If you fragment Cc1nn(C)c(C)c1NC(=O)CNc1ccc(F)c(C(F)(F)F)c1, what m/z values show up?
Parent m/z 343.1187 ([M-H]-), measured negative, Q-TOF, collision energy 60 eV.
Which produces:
intense [over 30%]: 163.018 [C7H3F4-] 143.012 [C7H2F3-] 92.996. moderate [5 to 30%]: 190.029 [C8H4F4N-] 178.028 [C7H4F4N-] 125.021 [C7H3F2-] 109.065. faint [up to 5%]: 227.021 170.023 145.027 [C7H4F3-] 73.008 [C6H-].
Collision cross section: 182.7
